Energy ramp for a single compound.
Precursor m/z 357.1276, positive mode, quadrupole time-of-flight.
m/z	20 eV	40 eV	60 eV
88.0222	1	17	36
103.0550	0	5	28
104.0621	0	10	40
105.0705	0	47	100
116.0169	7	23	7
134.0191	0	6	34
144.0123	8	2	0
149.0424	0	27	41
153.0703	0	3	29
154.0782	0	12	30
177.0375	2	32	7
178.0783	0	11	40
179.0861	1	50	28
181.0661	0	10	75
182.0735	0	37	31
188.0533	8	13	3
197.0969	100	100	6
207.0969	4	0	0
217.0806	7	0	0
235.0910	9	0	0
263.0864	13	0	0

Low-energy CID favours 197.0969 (C14H13O+), whereas high-energy CID favours 105.0705 (C8H9+).
Name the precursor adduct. [M+H]+
Formula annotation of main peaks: 263.0864 C13H15N2O2S+; 197.0969 C14H13O+; 182.0735 C13H10O+; 181.0661 C13H9O+; 179.0861 C14H11+; 178.0783 C14H10+; 154.0782 C12H10+; 153.0703 C12H9+
Best-fit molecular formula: C19H20N2O3S
Identify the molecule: 2-(4-oxo-1,3-thiazolidin-3-yl)-N-{[3-(phenoxymethyl)phenyl]methyl}acetamide
Elucidated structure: O=C(CN1CSCC1=O)NCc1cccc(COc2ccccc2)c1
